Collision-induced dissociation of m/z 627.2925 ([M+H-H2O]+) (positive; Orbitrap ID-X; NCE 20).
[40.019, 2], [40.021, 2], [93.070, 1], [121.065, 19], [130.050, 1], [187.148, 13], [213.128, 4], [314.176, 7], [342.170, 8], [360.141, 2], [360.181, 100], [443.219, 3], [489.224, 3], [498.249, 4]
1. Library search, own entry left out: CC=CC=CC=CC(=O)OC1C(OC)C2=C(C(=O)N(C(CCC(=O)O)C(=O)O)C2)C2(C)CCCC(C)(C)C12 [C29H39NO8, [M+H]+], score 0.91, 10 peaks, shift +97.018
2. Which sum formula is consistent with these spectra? C33H44N2O11
3. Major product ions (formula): 498.249 C28H36NO7+; 443.219 C24H31N2O6+; 360.181 C20H26NO5+; 342.170 C20H24NO4+; 314.176 C19H24NO3+; 213.128 C15H17O+; 187.148 C14H19+; 121.065 C8H9O+
4. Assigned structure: C(CC(NC1C2=C(C(=O)N(C(CCC(=O)O)C(=O)O)C2)C2(C)CCCC(C)(C)C2C1OC(=O)C=CC=CC=CC)C(=O)O)C(=O)O
